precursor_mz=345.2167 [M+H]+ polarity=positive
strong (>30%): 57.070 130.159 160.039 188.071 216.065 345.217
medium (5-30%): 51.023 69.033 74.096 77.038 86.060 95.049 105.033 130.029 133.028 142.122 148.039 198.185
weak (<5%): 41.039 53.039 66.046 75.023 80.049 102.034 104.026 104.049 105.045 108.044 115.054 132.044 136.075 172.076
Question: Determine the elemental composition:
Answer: C20H28N2O3
Question: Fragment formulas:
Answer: 216.065 C12H10NO3+, 188.071 C11H10NO2+, 160.039 C9H6NO2+, 130.159 C8H20N+, 57.070 C4H9+
Question: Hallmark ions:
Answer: 105.033 = benzoyl; 77.038 = phenyl; 57.070 = butyl cation
Question: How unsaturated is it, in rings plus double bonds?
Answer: 8
Question: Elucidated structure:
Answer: c12ccccc1C(=O)N(CCCC(=O)N(CC(C)C)CC(C)C)C2=O
Question: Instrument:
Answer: Orbitrap ID-X, MSn scans merged into one pseudo-MS2
Question: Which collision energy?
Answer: NCE 20/30/40/60 merged
